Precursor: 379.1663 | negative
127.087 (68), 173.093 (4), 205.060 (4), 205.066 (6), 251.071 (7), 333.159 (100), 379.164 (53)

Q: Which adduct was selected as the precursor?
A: [M+HCOO]-
Q: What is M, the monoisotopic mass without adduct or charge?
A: 334.1675
Q: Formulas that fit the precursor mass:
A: C13H24ClFN6O (-1.0 ppm), C13H26N4O4S (+1.9 ppm), C9H25F2N6O3P (-3.8 ppm), C20H27ClO2 (-5.6 ppm); 38 CHNOPSFCl formulas within 10 ppm
Q: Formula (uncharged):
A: C13H26N4O4S
Q: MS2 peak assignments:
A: 333.159 C13H25N4O4S-, 205.066 C7H13N2O3S-, 127.087 C6H11N2O-
Q: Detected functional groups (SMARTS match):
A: amide; sulfonamide; urea; piperidine
Q: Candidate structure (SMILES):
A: CCN(CCCNC(=O)N1CCC(C(N)=O)CC1)S(C)(=O)=O
Q: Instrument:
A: Bruker timsTOF Pro 2
Q: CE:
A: 20 eV
Q: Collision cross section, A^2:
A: 182.9
